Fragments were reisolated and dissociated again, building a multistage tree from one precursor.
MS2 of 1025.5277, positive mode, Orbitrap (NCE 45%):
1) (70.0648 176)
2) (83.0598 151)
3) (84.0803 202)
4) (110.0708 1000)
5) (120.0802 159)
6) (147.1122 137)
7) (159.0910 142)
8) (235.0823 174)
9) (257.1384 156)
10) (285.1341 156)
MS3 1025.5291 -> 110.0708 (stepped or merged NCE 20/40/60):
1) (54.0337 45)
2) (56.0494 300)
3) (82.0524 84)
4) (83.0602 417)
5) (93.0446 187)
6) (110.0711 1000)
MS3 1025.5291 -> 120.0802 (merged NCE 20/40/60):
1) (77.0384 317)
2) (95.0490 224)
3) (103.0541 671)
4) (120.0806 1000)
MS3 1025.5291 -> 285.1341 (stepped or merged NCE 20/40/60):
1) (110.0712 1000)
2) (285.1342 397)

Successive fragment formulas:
C50H69N14O10+ -(C42H59N13O10)-> C8H10N+
What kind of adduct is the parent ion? [M+H]+. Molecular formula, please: C50H68N14O10. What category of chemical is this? Carboxylic acids and derivatives / Amino acids, peptides, and analogues. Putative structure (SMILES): O=C(O)C1CCCCNC(=O)CC(NC(=O)C(CCCC)NC(C)=O)C(=O)NC(Cc2cnc[nH]2)C(=O)NC(Cc2ccccc2)C(=O)NC(CCCN=C(N)N)C(=O)NC(Cc2c[nH]c3ccccc23)C(=O)N1. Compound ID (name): Bremelanotide.
